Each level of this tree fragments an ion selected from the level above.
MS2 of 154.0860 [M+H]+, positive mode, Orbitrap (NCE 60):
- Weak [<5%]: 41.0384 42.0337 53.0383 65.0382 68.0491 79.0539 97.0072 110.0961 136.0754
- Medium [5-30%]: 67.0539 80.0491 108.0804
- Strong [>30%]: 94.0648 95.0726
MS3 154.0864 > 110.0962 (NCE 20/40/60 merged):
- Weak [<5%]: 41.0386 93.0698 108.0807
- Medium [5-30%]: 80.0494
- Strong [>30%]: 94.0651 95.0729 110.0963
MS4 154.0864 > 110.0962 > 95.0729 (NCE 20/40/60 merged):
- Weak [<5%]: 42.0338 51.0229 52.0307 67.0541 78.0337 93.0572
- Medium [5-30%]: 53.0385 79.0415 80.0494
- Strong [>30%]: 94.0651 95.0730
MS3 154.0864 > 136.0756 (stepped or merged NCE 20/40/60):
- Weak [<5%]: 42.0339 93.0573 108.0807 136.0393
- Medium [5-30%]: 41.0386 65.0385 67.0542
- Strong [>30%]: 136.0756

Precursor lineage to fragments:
C8H12NO2+ -(CO2)-> C7H12N+ -(CH3)-> C6H9N+
C8H12NO2+ -(H2O)-> C8H10NO+
1. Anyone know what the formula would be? C8H11NO2
2. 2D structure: Cc1cc(C(=O)O)c(C)n1C
